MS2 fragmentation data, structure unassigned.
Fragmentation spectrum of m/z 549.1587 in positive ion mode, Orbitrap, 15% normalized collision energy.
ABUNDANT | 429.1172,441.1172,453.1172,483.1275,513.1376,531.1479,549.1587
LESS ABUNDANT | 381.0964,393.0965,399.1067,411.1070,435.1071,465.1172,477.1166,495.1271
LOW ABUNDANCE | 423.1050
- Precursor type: [M+H]+
- Which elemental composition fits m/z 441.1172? C23H21O9+
- Neutral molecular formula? C26H28O13
- Unsaturation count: 13
- What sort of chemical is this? Flavonoids / Flavonoid glycosides
- Substructure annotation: phenol; alcohol; benzene ring
- Canonical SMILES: c1ccccc1-c1cc(=O)c2c(O)c(C3OC(CO)C(O)C(O)C3O)c(O)c(C3OCC(O)C(O)C3O)c2o1
- What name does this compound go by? Chrysin 6-C-glucoside 8-C-arabinoside
- Source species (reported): Scutellaria baicalensis
